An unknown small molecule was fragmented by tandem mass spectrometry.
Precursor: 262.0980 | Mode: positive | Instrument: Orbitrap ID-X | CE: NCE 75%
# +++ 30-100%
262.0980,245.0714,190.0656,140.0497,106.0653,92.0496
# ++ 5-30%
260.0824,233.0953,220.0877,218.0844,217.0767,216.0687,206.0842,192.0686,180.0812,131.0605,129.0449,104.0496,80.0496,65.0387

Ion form [M+H]+; neutral M computed as 262.0980 - 1.0073 = 261.0907.
Tolerance 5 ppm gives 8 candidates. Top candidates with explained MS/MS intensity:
C8H13ClFN7 +0.9 ppm, 57%
C16H11N3O +2.0 ppm, 100%
C8H12F5N3O +2.6 ppm, 57%
C8H15N5O3S +4.5 ppm, 70%
Scoring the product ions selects C16H11N3O (mass error +2.0 ppm, RDBE 13).
Working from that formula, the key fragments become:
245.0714 C16H9N2O+, loss of ammonia (H3N)
233.0953 C15H11N3+, loss of CHO
218.0844 C15H10N2+, loss of CH2NO
217.0767 C15H9N2+, loss of CH3NO
216.0687 C15H8N2+, loss of CH4NO
These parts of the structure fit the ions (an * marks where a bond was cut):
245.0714 *c1ccc2nc3c4ccccc4c(=N)cc-3oc2c1
ID: N=c1cc2oc3cc(N)ccc3nc-2c2ccccc12  FORMULA: C16H11N3O
Stereochemistry: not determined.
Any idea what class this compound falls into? Benzoxazines / Phenoxazines
